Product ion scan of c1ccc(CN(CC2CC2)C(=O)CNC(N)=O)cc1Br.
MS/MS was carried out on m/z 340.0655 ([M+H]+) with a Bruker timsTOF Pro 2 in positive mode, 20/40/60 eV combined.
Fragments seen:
86.099,2 89.041,2 90.046,4 101.035,4 168.966,100 197.993,7 240.037,15 240.045,2 241.036,3 243.016,6 297.060,36 323.037,9
